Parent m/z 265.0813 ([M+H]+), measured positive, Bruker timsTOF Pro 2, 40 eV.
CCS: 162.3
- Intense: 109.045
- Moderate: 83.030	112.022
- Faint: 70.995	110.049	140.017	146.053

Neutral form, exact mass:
264.0733
Parent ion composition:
C13H14FN2OS+
What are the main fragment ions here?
109.045 C7H6F+
Deduce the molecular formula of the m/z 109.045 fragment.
C7H6F+
Seeing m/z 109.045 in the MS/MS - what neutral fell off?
C6H8N2OS
Are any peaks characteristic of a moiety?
109.045 = fluorobenzyl
State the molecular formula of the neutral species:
C13H13FN2OS
Hydrogen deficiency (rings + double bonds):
8
Which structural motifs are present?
amide, benzene ring, thiazole, aryl fluoride
Top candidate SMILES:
Cc1nc(CC(=O)NCc2ccc(F)cc2)cs1
